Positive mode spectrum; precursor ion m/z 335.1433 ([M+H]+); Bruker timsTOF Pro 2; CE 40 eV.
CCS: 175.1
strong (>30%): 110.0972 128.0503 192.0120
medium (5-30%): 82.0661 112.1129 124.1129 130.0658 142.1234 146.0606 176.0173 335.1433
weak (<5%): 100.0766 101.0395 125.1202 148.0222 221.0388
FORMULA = C17H22N2O3S
SMILES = CC(C)C1(CO)CCN(S(=O)(=O)c2cccc3cccnc23)C1
NAME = [3-(propan-2-yl)-1-(quinoline-8-sulfonyl)pyrrolidin-3-yl]methanol
